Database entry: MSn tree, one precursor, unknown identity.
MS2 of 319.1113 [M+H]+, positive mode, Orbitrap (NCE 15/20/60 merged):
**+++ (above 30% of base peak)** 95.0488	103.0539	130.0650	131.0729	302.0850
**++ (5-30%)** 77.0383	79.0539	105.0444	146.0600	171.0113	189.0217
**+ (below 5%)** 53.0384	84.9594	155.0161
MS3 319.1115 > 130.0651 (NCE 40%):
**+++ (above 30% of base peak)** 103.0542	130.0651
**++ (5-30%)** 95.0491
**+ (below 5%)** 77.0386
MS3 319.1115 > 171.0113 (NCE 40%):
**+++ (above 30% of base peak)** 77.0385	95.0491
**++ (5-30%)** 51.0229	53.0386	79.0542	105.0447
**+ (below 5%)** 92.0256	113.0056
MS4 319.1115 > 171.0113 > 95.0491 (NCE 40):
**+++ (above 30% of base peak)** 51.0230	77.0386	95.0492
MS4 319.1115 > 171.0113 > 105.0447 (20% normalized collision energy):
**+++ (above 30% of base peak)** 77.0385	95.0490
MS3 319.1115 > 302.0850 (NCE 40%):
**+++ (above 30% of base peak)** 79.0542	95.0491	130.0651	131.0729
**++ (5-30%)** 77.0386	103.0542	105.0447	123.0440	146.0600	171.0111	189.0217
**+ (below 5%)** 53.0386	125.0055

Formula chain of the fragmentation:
C16H19N2O3S+ -(C7H11NO3S)-> C9H8N+
C16H19N2O3S+ -(C9H12N2)-> C7H7O3S+ -(CO2S)-> C6H7O+
C16H19N2O3S+ -(H3N)-> C16H16NO3S+
formula: C16H18N2O3S
smiles: COc1ccccc1S(=O)(=O)NC1Cc2ccccc2C1N
